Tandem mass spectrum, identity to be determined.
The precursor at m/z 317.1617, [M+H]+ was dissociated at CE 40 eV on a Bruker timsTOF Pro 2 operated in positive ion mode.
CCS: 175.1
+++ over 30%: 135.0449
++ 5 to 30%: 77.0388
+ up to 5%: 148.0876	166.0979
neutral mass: 316.1535
precursor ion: C16H21N4O3+
fragments: 166.0979 C8H12N3O+, 135.0449 C8H7O2+, 77.0388 C6H5+
diagnostic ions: 135.0449 = methylenedioxybenzyl or methoxybenzoyl, 77.0388 = phenyl
formula: C16H20N4O3
rdbe: 9
groups: amide; methoxy; benzene ring
smiles: O(C)c1ccccc1C(=O)NCC1CCC(c2nc(C)n[nH]2)O1
